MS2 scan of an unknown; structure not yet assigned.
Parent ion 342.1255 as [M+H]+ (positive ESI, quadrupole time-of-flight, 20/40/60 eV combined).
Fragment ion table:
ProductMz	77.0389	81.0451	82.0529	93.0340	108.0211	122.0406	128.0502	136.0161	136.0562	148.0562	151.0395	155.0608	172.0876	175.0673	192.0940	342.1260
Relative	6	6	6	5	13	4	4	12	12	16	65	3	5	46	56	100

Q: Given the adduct [M+H]+, what is the neutral mass? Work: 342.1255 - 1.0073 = 341.1182 Da.
formula_candidates=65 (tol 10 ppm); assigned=C18H16FN3O3; error=+1.9 ppm; rdbe=12
Fragment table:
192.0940 C10H11FN3+, loss of C8H6O3
175.0673 C10H8FN2+, loss of C8H9NO3
151.0395 C8H7O3+, loss of C10H10FN3
82.0529 C4H6N2+, loss of C14H11FNO3
81.0451 C4H5N2+, loss of C14H12FNO3
Identified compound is N-[1-(2-fluorophenyl)-5-methyl-1H-pyrazol-4-yl]-2-hydroxy-3-methoxybenzamide; C18H16FN3O3; COc1cccc(C(=O)Nc2cnn(-c3ccccc3F)c2C)c1O
